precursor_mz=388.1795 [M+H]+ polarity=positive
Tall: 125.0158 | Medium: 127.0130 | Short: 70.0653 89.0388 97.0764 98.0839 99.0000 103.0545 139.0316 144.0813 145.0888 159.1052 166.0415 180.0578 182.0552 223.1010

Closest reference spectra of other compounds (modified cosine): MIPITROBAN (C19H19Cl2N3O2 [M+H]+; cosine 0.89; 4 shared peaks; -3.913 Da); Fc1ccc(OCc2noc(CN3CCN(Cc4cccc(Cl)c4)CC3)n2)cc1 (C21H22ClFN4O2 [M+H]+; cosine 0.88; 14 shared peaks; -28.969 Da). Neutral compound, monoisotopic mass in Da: 387.1714. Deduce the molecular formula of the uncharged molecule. C21H26ClN3O2. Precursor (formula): C21H27ClN3O2+. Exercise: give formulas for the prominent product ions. 144.0813 C10H10N+, 125.0158 C7H6Cl+, 98.0839 C5H10N2+. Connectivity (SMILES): COc1ccccc1NC(=O)CCN1CCN(Cc2ccc(Cl)cc2)CC1. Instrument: Bruker timsTOF Pro 2. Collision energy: 60 eV. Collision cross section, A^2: 207.8.
